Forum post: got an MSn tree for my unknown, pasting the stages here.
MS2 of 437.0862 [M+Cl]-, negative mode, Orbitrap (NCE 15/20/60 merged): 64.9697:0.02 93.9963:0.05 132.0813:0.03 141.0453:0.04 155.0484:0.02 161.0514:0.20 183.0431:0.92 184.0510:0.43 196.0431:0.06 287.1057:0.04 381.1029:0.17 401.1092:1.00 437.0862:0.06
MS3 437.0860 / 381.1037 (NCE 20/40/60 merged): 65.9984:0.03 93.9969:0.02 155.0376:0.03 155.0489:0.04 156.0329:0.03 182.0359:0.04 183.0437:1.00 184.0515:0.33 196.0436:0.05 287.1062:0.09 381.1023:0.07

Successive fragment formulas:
C19H19ClFN4O3S-, minus ClFH2 gives C19H17N4O3S-
Formula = C19H19FN4O3S
Smiles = CNS(=O)(=O)c1cccc(C(C)NC(=O)c2cn[nH]c2-c2ccccc2F)c1
